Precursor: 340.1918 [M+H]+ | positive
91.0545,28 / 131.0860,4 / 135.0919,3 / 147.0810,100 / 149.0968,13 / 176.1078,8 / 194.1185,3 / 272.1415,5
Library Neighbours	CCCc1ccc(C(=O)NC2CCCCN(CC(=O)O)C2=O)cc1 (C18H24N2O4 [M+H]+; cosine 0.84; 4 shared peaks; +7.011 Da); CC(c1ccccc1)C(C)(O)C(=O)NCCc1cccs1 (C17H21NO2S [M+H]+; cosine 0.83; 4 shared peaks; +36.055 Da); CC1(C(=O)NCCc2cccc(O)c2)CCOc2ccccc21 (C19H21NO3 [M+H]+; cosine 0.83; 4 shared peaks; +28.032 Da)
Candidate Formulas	C18H26FNO4 (-0.2 ppm), C21H25NO3 (+3.2 ppm), C19H22FN5 (-4.1 ppm); 16 CHNOPSFCl formulas within 5 ppm
Formula	C21H25NO3
Fragments	176.1078 C11H14NO+, 149.0968 C10H13O+, 147.0810 C10H11O+, 131.0860 C10H11+, 91.0545 C7H7+
Diagnostic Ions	91.0545 = benzyl/tropylium
Groups	amide, alcohol, benzene ring
Smiles	CC(O)(CCc1ccccc1)C(=O)NC1CCCOc2ccccc21
Instrument	Orbitrap ID-X
Collision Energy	NCE 30%
